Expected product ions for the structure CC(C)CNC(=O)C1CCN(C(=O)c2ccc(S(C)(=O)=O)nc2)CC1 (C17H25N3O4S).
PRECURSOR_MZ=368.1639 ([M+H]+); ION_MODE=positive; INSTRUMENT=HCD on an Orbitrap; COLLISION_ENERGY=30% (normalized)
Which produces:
267.0800 (100, C12H15N2O3S+), 74.0963 (55, C4H12N+), 184.0064 (30, C7H6NO3S+), 368.1636 (12, C17H26N3O4S+), 295.0752 (12, C13H15N2O4S+), 57.0698 (9, C4H9+), 122.0237 (5), 183.1494 (4, C10H19N2O+)
